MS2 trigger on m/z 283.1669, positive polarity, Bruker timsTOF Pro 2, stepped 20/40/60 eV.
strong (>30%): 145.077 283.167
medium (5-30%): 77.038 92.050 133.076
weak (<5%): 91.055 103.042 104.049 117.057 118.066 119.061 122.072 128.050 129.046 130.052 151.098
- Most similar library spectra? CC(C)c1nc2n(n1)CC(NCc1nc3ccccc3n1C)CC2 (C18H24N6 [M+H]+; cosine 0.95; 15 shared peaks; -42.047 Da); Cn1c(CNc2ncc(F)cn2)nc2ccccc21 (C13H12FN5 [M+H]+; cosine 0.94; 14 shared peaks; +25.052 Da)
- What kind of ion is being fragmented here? [M+H]+
- Formulas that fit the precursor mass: C12H27O5P (0.0 ppm), C15H18N6 (+1.2 ppm), C12H27FN2S2 (-1.2 ppm); 19 CHNOPSFCl formulas within 10 ppm
- Molecular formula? C15H18N6
- Can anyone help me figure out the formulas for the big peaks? 145.077 C9H9N2+; 133.076 C8H9N2+; 77.038 C6H5+
- What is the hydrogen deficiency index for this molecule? 10
- SMILES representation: Cn1c(CNC2CCc3ncnn3C2)nc2ccccc21
